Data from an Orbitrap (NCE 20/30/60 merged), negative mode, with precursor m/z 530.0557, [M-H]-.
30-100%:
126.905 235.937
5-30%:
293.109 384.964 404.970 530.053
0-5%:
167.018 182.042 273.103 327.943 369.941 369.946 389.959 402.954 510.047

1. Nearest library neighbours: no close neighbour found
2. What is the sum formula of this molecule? C21H21F3IN3O2
3. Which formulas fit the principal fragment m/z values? 235.937 C6H4FIN-, 126.905 I-
4. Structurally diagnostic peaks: 126.905 = iodide
5. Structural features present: amide; alcohol; secondary amine; aniline nitrogen; benzene ring; piperidine; aryl fluoride
6. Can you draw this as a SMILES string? O=C(c1ccc(F)c(F)c1Nc1ccc(I)cc1F)N1CC(O)(C2CCCCN2)C1
7. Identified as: Cobimetinib
